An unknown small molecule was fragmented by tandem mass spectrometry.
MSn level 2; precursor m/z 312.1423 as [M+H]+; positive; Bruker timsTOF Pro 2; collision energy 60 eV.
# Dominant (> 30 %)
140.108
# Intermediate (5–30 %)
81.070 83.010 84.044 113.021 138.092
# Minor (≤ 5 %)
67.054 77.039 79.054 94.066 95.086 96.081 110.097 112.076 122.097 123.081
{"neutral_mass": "311.1344", "precursor_ion": "C13H21F3NO4+", "formula": "C13H20F3NO4", "smiles": "C(F)(F)(F)COCCC(=O)N1CCCCC1CCC(=O)O"}
